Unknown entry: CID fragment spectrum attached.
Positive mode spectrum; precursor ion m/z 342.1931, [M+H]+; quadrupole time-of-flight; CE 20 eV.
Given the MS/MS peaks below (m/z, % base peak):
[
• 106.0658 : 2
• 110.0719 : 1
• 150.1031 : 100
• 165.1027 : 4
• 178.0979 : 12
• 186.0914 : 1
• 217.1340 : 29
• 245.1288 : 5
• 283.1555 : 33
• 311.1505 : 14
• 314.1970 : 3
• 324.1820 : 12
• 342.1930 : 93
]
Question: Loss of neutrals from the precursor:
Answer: H2O (water) to 324.1820; CH5N (methylamine) to 311.1505
Question: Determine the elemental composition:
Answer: C18H23N5O2
Question: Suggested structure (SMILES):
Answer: CNC(=O)Cc1ccc(NC2CCCN(c3cnn(C)c3)C2=O)cc1
